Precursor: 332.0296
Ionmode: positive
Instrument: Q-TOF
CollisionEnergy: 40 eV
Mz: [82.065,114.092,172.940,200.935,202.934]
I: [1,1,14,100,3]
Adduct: [M+H]+
Uncharged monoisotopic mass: 331.0219
What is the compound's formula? C13H15BrFNO3
Fragment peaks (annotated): 200.935 C7H3BrFO+; 172.940 C6H3BrF+
How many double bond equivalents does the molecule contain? 6
Can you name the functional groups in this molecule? amide; alcohol; methoxy; benzene ring; pyrrolidine; aryl fluoride; aryl bromide
Compound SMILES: COC1CC(CO)N(C(=O)c2ccc(F)cc2Br)C1
